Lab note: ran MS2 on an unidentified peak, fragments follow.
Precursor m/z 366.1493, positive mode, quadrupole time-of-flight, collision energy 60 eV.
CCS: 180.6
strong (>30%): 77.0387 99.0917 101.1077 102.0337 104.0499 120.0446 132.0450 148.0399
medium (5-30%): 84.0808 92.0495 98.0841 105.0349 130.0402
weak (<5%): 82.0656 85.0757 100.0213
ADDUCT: [M+H]+
NEUTRAL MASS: 365.1409
DIAGNOSTIC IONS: 77.0387 = phenyl
FORMULA: C17H23N3O4S
GROUPS: amide; sulfonamide; benzene ring
SMILES: C1CCN(C(=O)C(C)C)CCN1S(=O)(=O)Cc1noc2ccccc12
